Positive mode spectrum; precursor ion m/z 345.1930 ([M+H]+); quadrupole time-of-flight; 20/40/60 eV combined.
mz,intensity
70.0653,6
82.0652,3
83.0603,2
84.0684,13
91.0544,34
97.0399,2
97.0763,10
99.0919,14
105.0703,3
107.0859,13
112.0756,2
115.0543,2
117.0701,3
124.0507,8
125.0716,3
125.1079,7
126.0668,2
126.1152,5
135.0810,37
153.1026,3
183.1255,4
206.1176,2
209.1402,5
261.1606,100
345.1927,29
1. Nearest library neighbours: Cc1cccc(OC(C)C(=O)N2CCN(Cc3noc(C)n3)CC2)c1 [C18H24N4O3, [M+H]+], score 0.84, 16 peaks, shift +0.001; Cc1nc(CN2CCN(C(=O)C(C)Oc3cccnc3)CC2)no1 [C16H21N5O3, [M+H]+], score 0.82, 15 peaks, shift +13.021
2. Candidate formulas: C15H25FN4O4 (-0.8 ppm), C15H31ClF2N2S (-2.1 ppm), C18H24N4O3 (+2.6 ppm), C14H28F3N2O2P (+4.9 ppm), C12H25N8O2P (+5.6 ppm); 42 CHNOPSFCl formulas within 10 ppm
3. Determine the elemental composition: C18H24N4O3
4. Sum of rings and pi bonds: 9
5. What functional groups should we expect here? amide; tertiary amine; benzene ring; piperazine
6. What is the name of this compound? 1-{4-[(5-methyl-1,2,4-oxadiazol-3-yl)methyl]piperazin-1-yl}-2-(4-methylphenoxy)propan-1-one
7. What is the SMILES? c1(CN2CCN(C(=O)C(C)Oc3ccc(C)cc3)CC2)noc(C)n1
